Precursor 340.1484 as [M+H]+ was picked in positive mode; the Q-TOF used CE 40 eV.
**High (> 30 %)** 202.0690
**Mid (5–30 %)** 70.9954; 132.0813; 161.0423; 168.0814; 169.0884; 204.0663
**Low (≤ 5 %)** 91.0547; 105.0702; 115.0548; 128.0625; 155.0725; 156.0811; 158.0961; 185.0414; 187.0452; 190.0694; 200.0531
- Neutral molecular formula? C19H21N3OS
- Which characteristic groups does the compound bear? amide, nitrile, benzene ring, thiazole
- Can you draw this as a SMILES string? N#CC1(C(=O)NCc2csc(CCc3ccccc3)n2)CCCC1
